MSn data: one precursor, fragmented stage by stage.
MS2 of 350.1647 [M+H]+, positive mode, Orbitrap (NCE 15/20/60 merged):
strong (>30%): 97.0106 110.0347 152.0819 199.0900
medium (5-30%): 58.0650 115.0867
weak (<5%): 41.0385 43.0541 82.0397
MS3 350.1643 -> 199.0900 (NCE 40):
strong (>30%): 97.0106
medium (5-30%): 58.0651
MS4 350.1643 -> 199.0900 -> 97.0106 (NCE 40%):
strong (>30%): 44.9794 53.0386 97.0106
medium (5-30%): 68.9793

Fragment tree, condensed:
C16H24N5O2S+ -(C7H9N3O)-> C9H15N2OS+ -(C4H10N2O)-> C5H5S+
FORMULA	C16H23N5O2S
SMILES	c1cnn(CCC)c1NC(=O)NC(CC)C(=O)NCc1cccs1
